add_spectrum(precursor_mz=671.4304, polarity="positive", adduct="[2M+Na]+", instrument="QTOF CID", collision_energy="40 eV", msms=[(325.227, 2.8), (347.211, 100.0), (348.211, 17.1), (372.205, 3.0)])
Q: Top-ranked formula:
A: C21H28N2O
Q: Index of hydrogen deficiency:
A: 9
Q: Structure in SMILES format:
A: CCc1cccc2c(C3CCN(C(=O)CC4CCC4)CC3)c[nH]c12
